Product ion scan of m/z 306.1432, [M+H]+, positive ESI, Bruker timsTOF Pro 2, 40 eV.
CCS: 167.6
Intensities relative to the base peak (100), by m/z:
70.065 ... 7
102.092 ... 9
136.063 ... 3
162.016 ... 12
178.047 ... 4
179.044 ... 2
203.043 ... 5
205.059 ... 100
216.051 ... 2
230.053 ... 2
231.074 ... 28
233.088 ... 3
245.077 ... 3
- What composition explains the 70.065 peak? C4H8N+
- Based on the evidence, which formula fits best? C13H18F3N3O2
- Structure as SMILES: COCCN1CCN(c2ccc(OC(F)(F)F)cn2)CC1
